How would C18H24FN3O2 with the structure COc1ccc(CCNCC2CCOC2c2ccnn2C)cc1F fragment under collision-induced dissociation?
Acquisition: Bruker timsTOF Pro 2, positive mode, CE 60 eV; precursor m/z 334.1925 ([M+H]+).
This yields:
(138.048 100)|(153.072 93)|(103.055 49)|(109.045 33)|(122.084 32)|(123.092 24)|(153.103 23)|(121.076 20)|(94.065 18)|(77.039 17)|(107.062 14)|(121.045 14)
Collision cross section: 176.2
